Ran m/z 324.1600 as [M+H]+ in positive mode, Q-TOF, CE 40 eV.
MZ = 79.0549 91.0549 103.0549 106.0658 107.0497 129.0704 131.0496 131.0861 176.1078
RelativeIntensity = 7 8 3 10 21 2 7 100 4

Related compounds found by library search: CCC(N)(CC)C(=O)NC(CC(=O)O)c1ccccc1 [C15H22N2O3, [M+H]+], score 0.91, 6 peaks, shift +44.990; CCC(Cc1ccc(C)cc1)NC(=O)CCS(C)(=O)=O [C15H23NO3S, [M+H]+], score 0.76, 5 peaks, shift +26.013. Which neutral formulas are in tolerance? C20H21NO3 (+1.8 ppm), C12H22F5NO3 (+2.3 ppm), C13H18FN7O2 (+6.6 ppm); 32 CHNOPSFCl formulas within 10 ppm. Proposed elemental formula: C20H21NO3. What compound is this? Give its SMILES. O=C(O)CC(NC(=O)C1CCCc2ccccc21)c1ccccc1.
